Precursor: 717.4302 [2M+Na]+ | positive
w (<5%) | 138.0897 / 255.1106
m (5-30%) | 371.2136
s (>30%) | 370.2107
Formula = C19H29N3O3
Groups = alcohol, methoxy, aniline nitrogen, urea, benzene ring, piperidine, pyrrolidine
Smiles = COc1cccc(N2CCCC(NC(=O)N3CCC(C)C3CO)C2)c1
Instrument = Bruker timsTOF Pro 2
Collision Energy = 40 eV
Ccs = 257.5
